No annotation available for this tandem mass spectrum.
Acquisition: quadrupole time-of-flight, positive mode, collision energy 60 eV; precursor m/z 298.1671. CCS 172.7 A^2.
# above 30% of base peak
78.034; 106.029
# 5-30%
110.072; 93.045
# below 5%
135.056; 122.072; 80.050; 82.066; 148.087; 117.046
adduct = [M+H]+
formula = C16H19N5O
smiles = Cc1ccc(NC2CCN(C(=O)c3ccncc3)CC2)nn1
name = 6-methyl-N-[1-(pyridine-4-carbonyl)piperidin-4-yl]pyridazin-3-amine
